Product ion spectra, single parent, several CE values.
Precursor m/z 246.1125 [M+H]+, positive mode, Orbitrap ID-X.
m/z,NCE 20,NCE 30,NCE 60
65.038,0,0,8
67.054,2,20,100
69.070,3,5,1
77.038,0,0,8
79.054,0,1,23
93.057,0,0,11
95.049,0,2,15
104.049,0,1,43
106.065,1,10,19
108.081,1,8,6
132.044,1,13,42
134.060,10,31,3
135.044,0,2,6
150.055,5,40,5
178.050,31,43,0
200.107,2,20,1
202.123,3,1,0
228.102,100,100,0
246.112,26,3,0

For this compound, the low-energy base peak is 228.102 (C14H14NO2+) and the high-energy base peak is 67.054 (C5H7+).
1. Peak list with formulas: 228.102 C14H14NO2+; 200.107 C13H14NO+; 178.050 C9H8NO3+; 150.055 C8H8NO2+; 134.060 C8H8NO+; 132.044 C8H6NO+; 106.065 C7H8N+; 104.049 C7H6N+
2. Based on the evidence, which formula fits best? C14H15NO3
3. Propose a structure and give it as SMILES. C1C=CCC1C(=O)Nc1ccc(C)c(C(=O)O)c1
